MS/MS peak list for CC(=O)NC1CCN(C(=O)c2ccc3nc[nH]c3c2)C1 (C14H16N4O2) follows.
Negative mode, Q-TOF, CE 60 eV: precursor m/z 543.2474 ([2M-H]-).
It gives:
**≤ 5 %** 117.0442 [C7H5N2-]	229.1101 [C12H13N4O-]
**5–30 %** 212.0823 [C12H10N3O-]
**> 30 %** 271.1203 [C14H15N4O2-]
